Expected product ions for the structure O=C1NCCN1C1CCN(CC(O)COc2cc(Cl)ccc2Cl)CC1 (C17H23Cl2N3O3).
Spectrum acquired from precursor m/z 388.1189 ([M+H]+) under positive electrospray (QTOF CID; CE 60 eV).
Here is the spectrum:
82.0648 (30, C5H8N+), 98.0969 (89, C6H12N+), 100.0765 (91, C5H10NO+), 122.0961 (26, C8H12N+), 125.0702 (100, C6H9N2O+), 139.0858 (55, C7H11N2O+), 140.1071 (44, C8H14NO+), 174.9706 (40, C7H5Cl2O+)
